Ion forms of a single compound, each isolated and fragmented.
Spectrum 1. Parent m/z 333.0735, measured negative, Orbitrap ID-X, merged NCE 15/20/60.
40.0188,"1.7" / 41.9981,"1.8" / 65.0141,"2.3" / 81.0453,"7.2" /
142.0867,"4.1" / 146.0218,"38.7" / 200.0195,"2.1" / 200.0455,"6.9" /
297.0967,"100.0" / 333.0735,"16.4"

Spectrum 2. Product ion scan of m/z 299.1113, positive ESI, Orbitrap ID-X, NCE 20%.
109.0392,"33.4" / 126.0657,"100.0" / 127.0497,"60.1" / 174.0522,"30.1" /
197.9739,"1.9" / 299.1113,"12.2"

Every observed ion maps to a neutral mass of 298.1041 from 333.0735 as [M+Cl]-, 298.1040 from 299.1113 as [M+H]+.
Question: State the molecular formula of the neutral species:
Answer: C13H13F3N4O
Question: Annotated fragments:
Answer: from the [M+H]+ precursor, 174.0522 C8H7F3N+, 126.0657 C5H8N3O+, 109.0392 C5H5N2O+
Question: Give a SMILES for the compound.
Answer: Cc1cc(C(=O)NC(C)c2ccc(C(F)(F)F)nc2)n[nH]1
